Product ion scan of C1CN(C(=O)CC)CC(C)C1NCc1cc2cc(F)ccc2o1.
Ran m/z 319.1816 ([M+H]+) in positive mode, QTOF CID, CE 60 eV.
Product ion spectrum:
strong (>30%): 101.0394 149.0408 [C9H6FO+]
medium (5-30%): 75.0236 95.0300 121.0458 [C8H6F+]
weak (<5%): 74.0157 123.0249 129.0346 129.0458
